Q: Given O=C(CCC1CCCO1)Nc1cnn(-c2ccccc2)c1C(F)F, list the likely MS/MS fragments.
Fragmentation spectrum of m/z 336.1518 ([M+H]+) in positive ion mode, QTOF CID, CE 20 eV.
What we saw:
strong (>30%): 127.076
medium (5-30%): 85.029 210.085 296.140 336.153
weak (<5%): 81.071 109.065 278.130
CCS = 180.5
